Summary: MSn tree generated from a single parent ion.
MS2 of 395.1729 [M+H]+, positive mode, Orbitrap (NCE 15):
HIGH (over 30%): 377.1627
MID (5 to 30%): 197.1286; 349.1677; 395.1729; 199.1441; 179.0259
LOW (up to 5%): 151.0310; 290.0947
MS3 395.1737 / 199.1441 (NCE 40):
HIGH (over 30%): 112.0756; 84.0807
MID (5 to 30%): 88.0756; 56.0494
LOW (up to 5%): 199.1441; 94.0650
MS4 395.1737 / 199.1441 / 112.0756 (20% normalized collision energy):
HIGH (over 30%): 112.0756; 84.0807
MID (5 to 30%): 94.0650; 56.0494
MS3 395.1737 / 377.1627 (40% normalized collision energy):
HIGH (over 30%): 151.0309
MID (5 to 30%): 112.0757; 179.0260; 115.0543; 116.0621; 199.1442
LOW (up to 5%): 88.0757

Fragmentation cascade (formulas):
C20H28ClN2O4+, minus C10H9ClO2 gives C10H19N2O2+, minus C4H9NO gives C6H10NO+
C20H28ClN2O4+, minus H2O gives C20H26ClN2O3+
FORMULA	C20H27ClN2O4
SMILES	CCC(O)(C(=O)N1CCC(C(=O)N2CCOCC2)CC1)c1cccc(Cl)c1
